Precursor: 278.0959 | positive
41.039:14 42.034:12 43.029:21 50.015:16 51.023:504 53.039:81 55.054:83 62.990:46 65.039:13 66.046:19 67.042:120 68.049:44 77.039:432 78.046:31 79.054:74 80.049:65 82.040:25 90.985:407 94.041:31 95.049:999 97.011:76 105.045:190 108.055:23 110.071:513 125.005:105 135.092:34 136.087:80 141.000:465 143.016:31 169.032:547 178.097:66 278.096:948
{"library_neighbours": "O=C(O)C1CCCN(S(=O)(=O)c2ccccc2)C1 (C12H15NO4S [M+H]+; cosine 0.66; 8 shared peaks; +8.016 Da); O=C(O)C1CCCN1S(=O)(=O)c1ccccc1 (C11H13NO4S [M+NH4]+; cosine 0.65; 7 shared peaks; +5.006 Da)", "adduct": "[M+H]+", "formula": "C13H15N3O2S", "fragments": "169.032 C8H9O2S+; 141.000 C6H5O2S+; 110.071 C5H8N3+; 90.985 C2H3O2S+; 77.039 C6H5+", "diagnostic_ions": "77.039 = phenyl", "smiles": "O=S(=O)(CCn1cc(C2CC2)nn1)c1ccccc1", "instrument": "Orbitrap ID-X, MSn scans merged into one pseudo-MS2", "collision_energy": "stepped or merged NCE 20/30/40/60"}
